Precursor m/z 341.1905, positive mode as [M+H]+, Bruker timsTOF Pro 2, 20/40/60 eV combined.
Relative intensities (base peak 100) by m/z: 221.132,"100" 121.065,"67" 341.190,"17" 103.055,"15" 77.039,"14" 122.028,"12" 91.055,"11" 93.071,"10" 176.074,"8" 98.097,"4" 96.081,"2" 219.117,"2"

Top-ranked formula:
C17H28N2O3S
Deduced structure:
CCN(CC1CCCN(S(C)(=O)=O)C1)C(C)c1cccc(O)c1
